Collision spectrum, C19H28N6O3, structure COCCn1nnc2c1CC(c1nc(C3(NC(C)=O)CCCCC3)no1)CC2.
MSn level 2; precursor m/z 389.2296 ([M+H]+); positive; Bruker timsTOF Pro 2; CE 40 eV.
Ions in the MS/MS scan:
strong (30-100%): 98.097 [C6H12N+], 120.081 [C8H10N+], 152.108, 250.130 [C11H16N5O2+]. medium (5-30%): 79.054 [C6H7+], 81.070 [C6H9+], 94.065 [C6H8N+], 118.066, 122.061 [C7H8NO+], 123.092 [C7H11N2+], 148.077 [C9H10NO+], 180.106, 197.129, 208.109 [C10H14N3O2+], 330.192 [C17H24N5O2+]. weak (0-5%): 93.070.
